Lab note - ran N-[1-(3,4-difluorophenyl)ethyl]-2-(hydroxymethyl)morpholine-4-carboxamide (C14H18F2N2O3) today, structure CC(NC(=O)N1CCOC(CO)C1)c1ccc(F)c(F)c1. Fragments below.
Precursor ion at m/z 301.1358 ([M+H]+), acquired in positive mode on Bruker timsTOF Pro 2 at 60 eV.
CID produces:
101.0391 | 100 [C8H5+]
141.0516 | 40 [C8H7F2+]
121.0452 | 27 [C8H6F+]
91.0550 | 18
75.0237 | 18
115.0359 | 17 [C6H5F2+]
129.0452 | 11
139.0359 | 10 [C8H5F2+]
95.0298 | 8
100.0767 | 8 [C5H10NO+]
74.0608 | 7 [C3H8NO+]
119.0297 | 5 [C8H4F+]
